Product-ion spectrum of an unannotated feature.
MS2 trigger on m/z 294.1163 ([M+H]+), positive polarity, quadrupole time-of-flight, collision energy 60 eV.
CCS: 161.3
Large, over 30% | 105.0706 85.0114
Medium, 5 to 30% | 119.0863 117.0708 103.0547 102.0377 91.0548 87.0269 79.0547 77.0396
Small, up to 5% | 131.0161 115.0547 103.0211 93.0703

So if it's [M+H]+, the molecule itself is 294.1163 - 1.0073 = 293.1090 Da.
Of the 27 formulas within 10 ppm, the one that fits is C15H19NO3S (+1.6 ppm, RDBE 7).
Fragment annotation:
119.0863 C9H11+, loss of C6H9NO3S
117.0708 C9H9+, loss of C6H11NO3S
105.0706 C8H9+, loss of C7H11NO3S
103.0547 C8H7+, loss of C7H13NO3S
102.0377 C4H8NS+, loss of C11H12O3
91.0548 C7H7+, loss of C8H13NO3S; benzyl/tropylium
85.0114 C4H5S+, loss of C11H15NO3
79.0547 C6H7+, loss of C9H13NO3S
77.0396 C6H5+, loss of C9H15NO3S; phenyl
The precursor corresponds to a C15H19NO3S species with structure Cc1ccc(CCC(=O)NC2(C(=O)O)CCSC2)cc1.
Isomeric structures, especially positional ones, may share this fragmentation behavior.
